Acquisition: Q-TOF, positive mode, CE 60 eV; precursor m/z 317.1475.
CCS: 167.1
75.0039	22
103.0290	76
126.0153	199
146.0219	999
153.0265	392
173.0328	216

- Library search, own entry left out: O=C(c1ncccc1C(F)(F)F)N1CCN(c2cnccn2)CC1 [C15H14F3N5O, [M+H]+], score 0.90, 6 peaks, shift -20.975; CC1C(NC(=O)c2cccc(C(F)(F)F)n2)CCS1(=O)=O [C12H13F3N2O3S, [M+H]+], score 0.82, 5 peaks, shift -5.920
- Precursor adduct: [M+H]+
- Formulas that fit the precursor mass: C15H19F3N2O2 (+1.1 ppm), C11H21N6O3P (-3.3 ppm), C11H26FN2O3PS (+5.2 ppm); 42 CHNOPSFCl formulas within 10 ppm
- What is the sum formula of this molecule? C15H19F3N2O2
- Product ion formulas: 173.0328 C7H4F3N2+; 146.0219 C6H3F3N+; 126.0153 C6H2F2N+; 103.0290 C6H3N2+
- Rings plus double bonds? 6
- What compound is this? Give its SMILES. O=C(NCCOC1CCCCC1)c1ncccc1C(F)(F)F
